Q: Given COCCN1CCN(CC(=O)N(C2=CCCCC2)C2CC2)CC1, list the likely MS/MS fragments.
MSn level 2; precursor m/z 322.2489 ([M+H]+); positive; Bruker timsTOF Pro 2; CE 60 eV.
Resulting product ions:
S over 30% at m/z 97.0764 98.0841.
M 5 to 30% at m/z 70.0655 82.0655 83.0606 114.0917 142.1104.
W up to 5% at m/z 112.0997.
